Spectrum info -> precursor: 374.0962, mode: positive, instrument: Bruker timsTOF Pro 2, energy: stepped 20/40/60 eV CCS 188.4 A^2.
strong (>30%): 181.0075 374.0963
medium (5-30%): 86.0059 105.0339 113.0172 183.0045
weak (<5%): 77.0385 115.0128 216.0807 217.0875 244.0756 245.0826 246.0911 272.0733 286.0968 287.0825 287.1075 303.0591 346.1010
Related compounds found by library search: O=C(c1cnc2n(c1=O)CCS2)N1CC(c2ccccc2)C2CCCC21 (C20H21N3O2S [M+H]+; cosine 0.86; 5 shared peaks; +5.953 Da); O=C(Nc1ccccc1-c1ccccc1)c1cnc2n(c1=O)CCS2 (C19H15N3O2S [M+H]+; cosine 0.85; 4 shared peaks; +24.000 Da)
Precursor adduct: [M+H]+
MolecularFormula: C21H15N3O2S
Identify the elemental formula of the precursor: C21H16N3O2S+
Main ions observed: 286.0968 C18H12N3O+; 181.0075 C7H5N2O2S+; 113.0172 C4H5N2S+; 105.0339 C7H5O+
Any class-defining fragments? 77.0385 = phenyl
Output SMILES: O=C(Nc1ccccc1C#Cc1ccccc1)c1cnc2n(c1=O)CCS2
